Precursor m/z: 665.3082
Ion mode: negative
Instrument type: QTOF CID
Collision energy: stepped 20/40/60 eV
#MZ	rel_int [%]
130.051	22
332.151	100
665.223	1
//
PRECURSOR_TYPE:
[2M-H]-
Neutral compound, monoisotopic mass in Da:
333.1576
Elemental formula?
C18H23NO5
RDBE:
8
Compound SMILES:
COc1ccc2c(c1)CCCC2CC(=O)N1CCOC(C(=O)O)C1
